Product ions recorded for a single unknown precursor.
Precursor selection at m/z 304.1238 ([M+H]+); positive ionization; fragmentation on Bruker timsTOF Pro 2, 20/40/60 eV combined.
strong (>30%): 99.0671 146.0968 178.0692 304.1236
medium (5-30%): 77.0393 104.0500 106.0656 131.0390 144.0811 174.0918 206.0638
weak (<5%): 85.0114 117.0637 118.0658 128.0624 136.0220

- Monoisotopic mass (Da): 303.1154
- Peak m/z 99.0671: C3H7N4+
- Which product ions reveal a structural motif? 77.0393 = phenyl
- Neutral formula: C14H17N5OS
- Canonical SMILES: Cn1c(N)nnc1SC1CCCN(c2ccccc2)C1=O
- Compound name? 3-[(5-amino-4-methyl-4H-1,2,4-triazol-3-yl)sulfanyl]-1-phenylpiperidin-2-one
